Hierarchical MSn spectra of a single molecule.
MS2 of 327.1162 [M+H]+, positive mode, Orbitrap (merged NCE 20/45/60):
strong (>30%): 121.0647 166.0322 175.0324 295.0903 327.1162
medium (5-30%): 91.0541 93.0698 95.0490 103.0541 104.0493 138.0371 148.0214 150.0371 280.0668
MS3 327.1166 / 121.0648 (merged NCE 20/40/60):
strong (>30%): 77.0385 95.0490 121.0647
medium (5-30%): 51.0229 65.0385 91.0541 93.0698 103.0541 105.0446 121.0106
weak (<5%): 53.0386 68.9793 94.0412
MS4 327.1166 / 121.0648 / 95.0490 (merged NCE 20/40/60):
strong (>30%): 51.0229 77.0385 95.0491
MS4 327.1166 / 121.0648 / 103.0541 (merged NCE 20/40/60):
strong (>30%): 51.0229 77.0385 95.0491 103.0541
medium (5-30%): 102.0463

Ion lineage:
C18H19N2O2S+, minus C10H10N2OS gives C8H9O+, minus C2H2 gives C6H7O+
C18H19N2O2S+, minus C10H10N2OS gives C8H9O+, minus H2O gives C8H7+
Based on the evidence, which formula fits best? C18H18N2O2S
Deduced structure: COCCc1ccc(Oc2ncnc3sc4c(c23)CCC4)cc1
